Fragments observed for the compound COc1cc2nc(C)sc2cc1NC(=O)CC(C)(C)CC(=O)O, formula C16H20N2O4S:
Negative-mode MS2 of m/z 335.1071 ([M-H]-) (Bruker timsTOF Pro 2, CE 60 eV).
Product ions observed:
# High (30-100%)
178.0207; 205.0080
# Mid (5-30%)
177.0116
# Low (0-5%)
97.0667; 162.0010; 189.9839; 218.0637
CCS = 182.9
